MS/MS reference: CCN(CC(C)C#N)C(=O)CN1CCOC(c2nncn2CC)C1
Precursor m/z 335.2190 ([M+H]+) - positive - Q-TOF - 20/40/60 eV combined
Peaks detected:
over 30%: 335.2201 [C16H27N6O2+] 124.0875 [C6H10N3+] 195.1250 [C9H15N4O+] | 5 to 30%: 98.0606 [C5H8NO+] 96.0561 [C4H6N3+] | up to 5%: 224.1401 [C11H18N3O2+]
Collision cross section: 178.0
